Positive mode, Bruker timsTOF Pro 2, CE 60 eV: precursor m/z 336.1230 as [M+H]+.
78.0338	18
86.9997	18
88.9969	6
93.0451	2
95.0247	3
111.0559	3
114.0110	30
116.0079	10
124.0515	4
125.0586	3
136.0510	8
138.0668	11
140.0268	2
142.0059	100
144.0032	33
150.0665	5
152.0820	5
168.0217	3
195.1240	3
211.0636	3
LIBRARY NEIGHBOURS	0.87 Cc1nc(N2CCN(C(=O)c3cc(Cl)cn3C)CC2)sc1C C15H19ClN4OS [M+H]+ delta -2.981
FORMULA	C15H18ClN5O2
SMILES	COc1cc(N2CCN(C(=O)c3cc(Cl)cn3C)CC2)ncn1
